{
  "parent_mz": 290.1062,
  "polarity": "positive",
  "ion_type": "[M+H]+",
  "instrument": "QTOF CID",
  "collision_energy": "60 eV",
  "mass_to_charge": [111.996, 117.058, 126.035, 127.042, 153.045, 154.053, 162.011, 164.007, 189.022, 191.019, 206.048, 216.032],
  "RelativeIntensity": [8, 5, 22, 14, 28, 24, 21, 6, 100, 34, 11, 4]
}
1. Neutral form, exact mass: 289.0982
2. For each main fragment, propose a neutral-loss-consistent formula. 216.032 C11H7ClN3+; 206.048 C10H9ClN3+; 189.022 C10H6ClN2+; 154.053 C10H6N2+; 153.045 C10H5N2+; 111.996 C5H3ClN+
3. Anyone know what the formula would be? C15H16ClN3O
4. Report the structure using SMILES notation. CC(C)(C)C(=O)Nc1ccc(-c2ncccc2Cl)cn1
